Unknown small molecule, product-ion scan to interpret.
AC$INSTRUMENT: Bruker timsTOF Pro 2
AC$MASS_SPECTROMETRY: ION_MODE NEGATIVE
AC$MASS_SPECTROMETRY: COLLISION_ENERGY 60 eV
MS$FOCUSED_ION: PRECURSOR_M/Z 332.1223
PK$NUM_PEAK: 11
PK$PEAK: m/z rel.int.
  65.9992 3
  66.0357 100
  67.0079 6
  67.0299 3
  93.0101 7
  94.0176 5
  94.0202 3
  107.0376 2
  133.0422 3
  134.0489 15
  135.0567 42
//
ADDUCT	[M-H]-
PRECURSOR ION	C17H16F2N3O2-
FORMULA	C17H17F2N3O2
RDBE	10
SMILES	CC(C)(NC(=O)c1cc(=O)[nH]c(C2CC2)n1)c1ccc(F)c(F)c1
